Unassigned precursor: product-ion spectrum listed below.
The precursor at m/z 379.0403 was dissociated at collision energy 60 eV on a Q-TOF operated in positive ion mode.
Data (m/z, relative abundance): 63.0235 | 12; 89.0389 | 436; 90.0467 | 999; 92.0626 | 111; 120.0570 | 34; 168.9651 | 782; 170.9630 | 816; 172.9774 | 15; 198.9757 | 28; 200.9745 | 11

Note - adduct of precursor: [M+H]+. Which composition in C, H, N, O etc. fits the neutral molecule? C15H15BrN4O3. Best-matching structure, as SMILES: COc1ccc(Br)cc1Cn1cnc2c1c(=O)n(C)c(=O)n2C.
